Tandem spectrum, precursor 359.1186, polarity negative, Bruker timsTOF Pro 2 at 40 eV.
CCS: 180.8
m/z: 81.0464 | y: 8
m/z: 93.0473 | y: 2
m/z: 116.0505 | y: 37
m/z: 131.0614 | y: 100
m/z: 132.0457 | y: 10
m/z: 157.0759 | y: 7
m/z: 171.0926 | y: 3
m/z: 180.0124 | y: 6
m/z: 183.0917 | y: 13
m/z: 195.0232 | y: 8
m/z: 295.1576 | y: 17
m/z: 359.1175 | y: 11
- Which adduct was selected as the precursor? [M-H]-
- MONOISOTOPIC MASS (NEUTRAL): 360.1256
- Give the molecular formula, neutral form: C17H20N4O3S
- For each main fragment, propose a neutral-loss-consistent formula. 132.0457 C8H6NO-; 131.0614 C8H7N2-; 116.0505 C8H6N-
- how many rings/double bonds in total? 10
- Moieties: nitrile, sulfonamide, benzene ring, pyrazole
- Suggested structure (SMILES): Cc1cccc(S(=O)(=O)NC2CCCOC2c2cnn(C)c2)c1C#N
